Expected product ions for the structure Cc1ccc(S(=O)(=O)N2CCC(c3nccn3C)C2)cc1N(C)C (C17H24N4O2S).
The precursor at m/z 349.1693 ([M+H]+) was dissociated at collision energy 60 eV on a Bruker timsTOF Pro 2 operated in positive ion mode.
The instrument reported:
**big peaks (over 30%)** 107.061,109.076
**mid-size peaks (5 to 30%)** 77.040,83.061,91.055,94.066,96.068,118.065,119.073,123.092,134.097
**small peaks (up to 5%)** 81.045,93.070,121.077,132.081,133.085
Ion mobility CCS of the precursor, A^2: 186.4
